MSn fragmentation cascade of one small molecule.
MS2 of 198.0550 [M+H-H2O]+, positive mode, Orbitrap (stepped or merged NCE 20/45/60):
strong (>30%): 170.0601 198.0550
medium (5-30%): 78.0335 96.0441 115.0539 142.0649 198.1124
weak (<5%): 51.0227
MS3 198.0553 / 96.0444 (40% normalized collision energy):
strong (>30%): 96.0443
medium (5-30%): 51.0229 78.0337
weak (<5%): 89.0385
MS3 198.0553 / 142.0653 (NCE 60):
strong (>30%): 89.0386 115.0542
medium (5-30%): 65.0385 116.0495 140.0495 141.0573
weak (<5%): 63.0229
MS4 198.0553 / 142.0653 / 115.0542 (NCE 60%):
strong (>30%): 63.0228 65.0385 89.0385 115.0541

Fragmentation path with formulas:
C12H8NO2+, minus C7H2O gives C5H6NO+
C12H8NO2+, minus C2O2 gives C10H8N+, minus CHN gives C9H7+
1. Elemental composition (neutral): C12H9NO3
2. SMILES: O=C(O)c1ccccc1Oc1ccccn1
3. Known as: 2-(pyridin-2-yloxy)benzoic acid
